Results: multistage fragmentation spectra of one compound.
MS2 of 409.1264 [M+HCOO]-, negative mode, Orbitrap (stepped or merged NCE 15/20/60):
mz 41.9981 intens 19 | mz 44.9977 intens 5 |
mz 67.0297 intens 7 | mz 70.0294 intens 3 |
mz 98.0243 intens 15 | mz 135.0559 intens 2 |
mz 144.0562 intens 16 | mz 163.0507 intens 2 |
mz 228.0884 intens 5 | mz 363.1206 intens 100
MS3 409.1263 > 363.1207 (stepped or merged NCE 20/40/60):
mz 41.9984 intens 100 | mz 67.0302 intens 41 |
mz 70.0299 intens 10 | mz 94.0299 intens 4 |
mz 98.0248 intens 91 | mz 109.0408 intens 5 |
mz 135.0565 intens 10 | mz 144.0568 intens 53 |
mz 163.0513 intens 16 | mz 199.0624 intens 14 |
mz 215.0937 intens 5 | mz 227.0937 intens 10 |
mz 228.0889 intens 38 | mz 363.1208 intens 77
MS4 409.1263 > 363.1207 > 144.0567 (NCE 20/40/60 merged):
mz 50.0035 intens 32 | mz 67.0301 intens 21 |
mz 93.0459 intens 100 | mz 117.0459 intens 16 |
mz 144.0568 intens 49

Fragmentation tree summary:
C19H17N6O5- -(CH2O2)-> C18H15N6O3- -(C10H9N3O3)-> C8H6N3-
- Empirical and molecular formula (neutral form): C18H16N6O3
- Output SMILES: O=C(CCc1nc(-c2ccco2)no1)NCc1ccnc(-n2ccnc2)c1
